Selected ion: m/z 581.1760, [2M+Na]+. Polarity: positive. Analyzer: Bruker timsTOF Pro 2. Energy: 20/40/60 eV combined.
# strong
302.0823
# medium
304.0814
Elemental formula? C14H17NO3S.
